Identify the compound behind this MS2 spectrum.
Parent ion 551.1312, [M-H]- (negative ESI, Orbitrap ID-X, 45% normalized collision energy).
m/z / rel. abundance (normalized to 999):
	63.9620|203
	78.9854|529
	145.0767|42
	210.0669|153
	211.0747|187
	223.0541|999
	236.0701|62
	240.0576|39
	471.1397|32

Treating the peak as [M-H]- leaves a neutral of 551.1312 + 1.0073 = 552.1385 Da.
Formula: C26H22F2N6O4S, -1.2 ppm, RDBE 18 (one of 359 candidates at 5 ppm).
Here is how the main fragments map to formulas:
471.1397 C25H17F2N6O2-, loss of CH4O2S
145.0767 C9H9N2-, loss of C17H12F2N4O4S
78.9854 CH3O2S-, loss of C25H18F2N6O2
63.9620 O2S-, loss of C26H21F2N6O2
Formula C26H22F2N6O4S - structure n1cc(C(=O)c2cc3cc(C)c(NS(C)(=O)=O)cc3[nH]2)c(N)n1-c1cnc(Oc2c(F)cccc2F)cc1C.
